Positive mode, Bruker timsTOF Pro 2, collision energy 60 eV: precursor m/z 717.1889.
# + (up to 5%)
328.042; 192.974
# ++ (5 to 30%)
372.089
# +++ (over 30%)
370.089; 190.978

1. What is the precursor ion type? [2M+Na]+
2. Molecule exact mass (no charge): 347.0991
3. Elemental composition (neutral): C18H18FNO3S
4. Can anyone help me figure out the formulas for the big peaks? 190.978 C7H4NaO3S+
5. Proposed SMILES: CC(C)S(=O)(=O)c1ccccc1C(=O)N1CCc2ccc(F)cc21
